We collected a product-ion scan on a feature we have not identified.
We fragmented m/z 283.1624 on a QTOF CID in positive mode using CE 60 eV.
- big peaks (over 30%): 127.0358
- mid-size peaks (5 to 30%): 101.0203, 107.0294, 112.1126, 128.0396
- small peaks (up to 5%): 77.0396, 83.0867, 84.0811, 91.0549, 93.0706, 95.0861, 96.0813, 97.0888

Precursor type [M+H]+; M(neutral) = 283.1624 - 1.0073 = 282.1551 Da.
10 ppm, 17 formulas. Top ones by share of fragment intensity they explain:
C10H18N8O2 -0.5 ppm, 91%
C15H20F2N2O +2.7 ppm, 100%
C11H27N2O2PS +7.2 ppm, 87%
C10H23FN4O2S +9.0 ppm, 90%
Since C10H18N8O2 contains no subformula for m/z 107.0294, and C15H20F2N2O yields C7H4F+, the latter is preferred.
The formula C15H20F2N2O best accounts for the observed fragments, at +2.7 ppm and RDBE 6.
Reading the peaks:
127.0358 C7H5F2+, loss of C8H16N2O
112.1126 C7H14N+, loss of C8H7F2NO
107.0294 C7H4F+, loss of C8H17FN2O
95.0861 C7H11+, loss of C8H10F2N2O
Rough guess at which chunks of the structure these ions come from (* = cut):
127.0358 *Cc1ccc(F)c(F)c1
Everything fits CC1CCCN(C(=O)Cc2ccc(F)c(F)c2)C1CN, a C15H20F2N2O molecule.
Other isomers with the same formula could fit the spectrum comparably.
